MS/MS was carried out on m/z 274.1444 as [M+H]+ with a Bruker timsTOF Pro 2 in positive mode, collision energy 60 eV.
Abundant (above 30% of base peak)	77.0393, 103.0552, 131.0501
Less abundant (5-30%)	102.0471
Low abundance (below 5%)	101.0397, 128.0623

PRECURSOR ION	C16H20NO3+
FORMULA	C16H19NO3
GROUPS	amide, benzene ring, furan
SMILES	CCOC1CC(C(=O)NCc2coc3ccccc23)C1
NAME	N-[(1-benzofuran-3-yl)methyl]-3-ethoxycyclobutane-1-carboxamide
